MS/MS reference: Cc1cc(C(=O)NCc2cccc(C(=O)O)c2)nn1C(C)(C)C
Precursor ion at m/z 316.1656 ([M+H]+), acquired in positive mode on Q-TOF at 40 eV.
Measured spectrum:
Product m/z	Height
77.0389	3
107.0494	4
109.0400	31
134.0602	7
135.0442	100
242.0932	10
243.0769	3
Collision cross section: 183.9
